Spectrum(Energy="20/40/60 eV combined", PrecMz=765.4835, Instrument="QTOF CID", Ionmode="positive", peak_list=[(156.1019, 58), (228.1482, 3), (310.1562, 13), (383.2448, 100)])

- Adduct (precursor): [2M+H]+
- Neutral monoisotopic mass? 382.2369
- Elemental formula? C22H30N4O2
- What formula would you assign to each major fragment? 383.2448 C22H31N4O2+, 310.1562 C18H20N3O2+, 156.1019 C8H14NO2+
- Which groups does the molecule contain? amide, benzene ring, piperidine, imidazole
- Translate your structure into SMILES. CCN(CC)C(=O)CCC(=O)N1CCCCC1c1nc(-c2ccccc2)c[nH]1
